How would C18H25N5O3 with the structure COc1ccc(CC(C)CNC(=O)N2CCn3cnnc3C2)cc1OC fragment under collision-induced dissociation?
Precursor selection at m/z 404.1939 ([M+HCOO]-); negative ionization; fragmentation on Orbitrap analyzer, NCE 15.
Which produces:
    44.9977 [100]
    123.0670 [34]
    358.1883 [82]
    404.1941 [3]
